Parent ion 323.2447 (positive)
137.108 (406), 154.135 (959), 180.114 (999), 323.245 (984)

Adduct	[M+H]+
Candidate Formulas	C17H30N4O2 (+1.7 ppm), C14H31FN4O3 (-1.8 ppm), C12H28F2N8 (-9.5 ppm); 11 CHNOPSFCl formulas within 10 ppm
Formula	C17H30N4O2
Groups	urea, imidazole
Smiles	CC(C)Cn1ccnc1CNC(=O)NC1CC(C)(C)OC1(C)C
Instrument	Bruker timsTOF Pro 2
Collision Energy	20 eV
Ccs	187.9
